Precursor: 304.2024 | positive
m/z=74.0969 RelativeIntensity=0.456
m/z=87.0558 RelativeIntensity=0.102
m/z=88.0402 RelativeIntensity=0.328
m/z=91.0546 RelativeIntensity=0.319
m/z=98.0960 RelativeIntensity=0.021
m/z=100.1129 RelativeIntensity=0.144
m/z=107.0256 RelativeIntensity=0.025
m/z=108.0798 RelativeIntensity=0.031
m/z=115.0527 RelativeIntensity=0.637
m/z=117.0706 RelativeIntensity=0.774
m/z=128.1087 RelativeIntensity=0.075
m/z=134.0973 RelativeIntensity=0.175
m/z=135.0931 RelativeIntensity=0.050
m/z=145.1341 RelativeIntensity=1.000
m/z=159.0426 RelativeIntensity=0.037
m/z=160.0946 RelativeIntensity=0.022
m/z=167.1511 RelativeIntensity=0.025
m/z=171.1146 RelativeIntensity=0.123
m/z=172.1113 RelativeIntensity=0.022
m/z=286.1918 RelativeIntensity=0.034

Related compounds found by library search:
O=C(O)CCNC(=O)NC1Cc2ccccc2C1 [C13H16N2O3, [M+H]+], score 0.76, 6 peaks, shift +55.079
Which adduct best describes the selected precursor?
[M+H]+
Possible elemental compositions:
C10H25N9S (-0.8 ppm), C17H25N3O2 (+1.5 ppm), C15H30NO3P (-4.0 ppm), C10H22FN9O (+6.6 ppm); 10 CHNOPSFCl formulas within 10 ppm
Neutral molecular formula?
C17H25N3O2
Product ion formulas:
171.1146 C8H15N2O2+; 145.1341 C7H17N2O+; 134.0973 C9H12N+; 117.0706 C9H9+; 100.1129 C6H14N+; 91.0546 C7H7+; 87.0558 C3H7N2O+; 74.0969 C4H12N+
Groups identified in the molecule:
amide, urea, benzene ring
Identity:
N-(butan-2-yl)-2-{[(2-phenylcyclopropyl)carbamoyl]amino}propanamide
Report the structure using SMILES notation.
CCC(C)NC(=O)C(C)NC(=O)NC1CC1c1ccccc1
Instrument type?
Bruker timsTOF Pro 2
Which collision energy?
40 eV
CCS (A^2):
252.9
